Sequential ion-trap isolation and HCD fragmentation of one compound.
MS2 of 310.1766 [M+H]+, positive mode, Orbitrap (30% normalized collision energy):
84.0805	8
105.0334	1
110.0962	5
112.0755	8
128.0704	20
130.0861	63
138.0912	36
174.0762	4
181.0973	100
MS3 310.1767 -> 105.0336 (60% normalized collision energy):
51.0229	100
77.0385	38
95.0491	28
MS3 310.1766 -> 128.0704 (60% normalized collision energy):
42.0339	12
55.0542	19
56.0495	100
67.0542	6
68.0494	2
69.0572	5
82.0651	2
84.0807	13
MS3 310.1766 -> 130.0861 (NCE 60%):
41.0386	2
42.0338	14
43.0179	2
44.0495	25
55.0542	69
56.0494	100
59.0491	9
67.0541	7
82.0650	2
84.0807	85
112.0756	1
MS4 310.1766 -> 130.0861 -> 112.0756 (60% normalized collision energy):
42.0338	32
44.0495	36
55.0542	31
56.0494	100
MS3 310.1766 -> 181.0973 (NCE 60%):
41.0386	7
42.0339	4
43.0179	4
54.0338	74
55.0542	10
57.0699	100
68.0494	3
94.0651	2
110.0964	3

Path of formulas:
C15H24N3O4+ -(C8H19N3O3)-> C7H5O+
C15H24N3O4+ -(C9H14N2O2)-> C6H10NO2+
C15H24N3O4+ -(C9H12N2O2)-> C6H12NO2+ -(H2O)-> C6H10NO+
C15H24N3O4+ -(C6H11NO2)-> C9H13N2O2+
formula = C15H23N3O4
smiles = CC(C)(C)c1coc(CNC(=O)N2CCCC(C(=O)O)C2)n1
